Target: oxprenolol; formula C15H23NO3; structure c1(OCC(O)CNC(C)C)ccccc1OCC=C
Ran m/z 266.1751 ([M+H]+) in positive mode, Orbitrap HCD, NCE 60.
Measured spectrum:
strong (>30%): 72.0805 [C4H10N+] 56.0493 [C3H6N+]
medium (5-30%): 74.0597 [C3H8NO+] 58.0649 [C3H8N+] 105.0696 [C8H9+] 41.0385 [C3H5+]
weak (<5%): 116.1065 [C6H14NO+] 43.0541 [C3H7+]
